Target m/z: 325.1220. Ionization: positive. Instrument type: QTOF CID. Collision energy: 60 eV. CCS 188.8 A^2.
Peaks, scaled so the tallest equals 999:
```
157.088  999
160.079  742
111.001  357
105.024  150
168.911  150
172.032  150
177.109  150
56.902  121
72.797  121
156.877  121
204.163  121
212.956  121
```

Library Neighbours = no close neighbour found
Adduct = [M+H]+
Formula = C15H20N2O4S
Fragments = 204.163 C13H20N2+, 157.088 C11H11N+
Smiles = COC1(C(=O)Nc2ccc(C)c(N3CCCS3(=O)=O)c2)CC1
